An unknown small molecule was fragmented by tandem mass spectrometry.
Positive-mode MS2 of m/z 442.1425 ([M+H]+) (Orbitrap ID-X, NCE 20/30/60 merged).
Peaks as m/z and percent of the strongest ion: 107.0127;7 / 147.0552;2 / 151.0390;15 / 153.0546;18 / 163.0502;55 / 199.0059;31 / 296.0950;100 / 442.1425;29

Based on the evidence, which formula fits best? C22H23N3O5S
Write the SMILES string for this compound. O=c1c2ccccc2ncn1CC1CCN(S(=O)(=O)c2ccc3c(c2)OCCO3)CC1
